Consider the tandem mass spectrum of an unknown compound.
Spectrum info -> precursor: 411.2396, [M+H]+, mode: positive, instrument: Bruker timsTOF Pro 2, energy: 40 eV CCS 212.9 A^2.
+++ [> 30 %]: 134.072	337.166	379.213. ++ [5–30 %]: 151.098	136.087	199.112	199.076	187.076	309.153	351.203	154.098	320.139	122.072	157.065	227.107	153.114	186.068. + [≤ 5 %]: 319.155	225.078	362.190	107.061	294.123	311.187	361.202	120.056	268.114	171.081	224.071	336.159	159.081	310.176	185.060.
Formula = C23H30N4O3
Smiles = COCc1nc2n(n1)CC(NC(=O)C1CC13CCOc1ccc(C(C)C)cc13)CC2
